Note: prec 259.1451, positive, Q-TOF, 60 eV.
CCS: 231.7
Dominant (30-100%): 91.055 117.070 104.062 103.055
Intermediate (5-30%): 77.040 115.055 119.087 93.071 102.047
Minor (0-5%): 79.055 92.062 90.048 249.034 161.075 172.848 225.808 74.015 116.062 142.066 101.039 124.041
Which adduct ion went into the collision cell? [M+H]+. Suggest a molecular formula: C15H18N2O2. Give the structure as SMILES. CCc1ccccc1CNC(=O)c1nc(C)oc1C.
